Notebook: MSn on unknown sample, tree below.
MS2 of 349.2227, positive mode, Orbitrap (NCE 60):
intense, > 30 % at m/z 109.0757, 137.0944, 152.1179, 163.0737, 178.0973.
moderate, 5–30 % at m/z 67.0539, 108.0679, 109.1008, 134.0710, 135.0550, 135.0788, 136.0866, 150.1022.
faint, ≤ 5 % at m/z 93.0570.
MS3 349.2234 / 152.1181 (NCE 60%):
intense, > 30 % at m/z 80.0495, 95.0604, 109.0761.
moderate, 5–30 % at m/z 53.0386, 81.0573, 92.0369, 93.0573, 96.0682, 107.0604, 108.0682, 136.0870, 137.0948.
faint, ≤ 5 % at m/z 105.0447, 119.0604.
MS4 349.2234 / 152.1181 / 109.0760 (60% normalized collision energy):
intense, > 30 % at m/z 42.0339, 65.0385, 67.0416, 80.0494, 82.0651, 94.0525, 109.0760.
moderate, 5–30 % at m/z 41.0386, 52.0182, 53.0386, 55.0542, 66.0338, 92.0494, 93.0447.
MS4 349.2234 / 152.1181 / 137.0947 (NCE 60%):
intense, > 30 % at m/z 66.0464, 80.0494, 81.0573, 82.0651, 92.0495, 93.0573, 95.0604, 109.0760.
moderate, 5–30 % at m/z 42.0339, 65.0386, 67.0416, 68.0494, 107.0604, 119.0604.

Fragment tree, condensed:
C18H29N4O3+, minus C10H15NO3 gives C8H14N3+, minus C2H5N gives C6H9N2+
C18H29N4O3+, minus C10H15NO3 gives C8H14N3+, minus CH3 gives C7H11N3+
{"adduct": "[M+H]+", "formula": "C18H28N4O3", "smiles": "Cc1ccc(NC(=O)NC(C)C2CC(C(=O)O)C2(C)C)c(N(C)C)n1"}
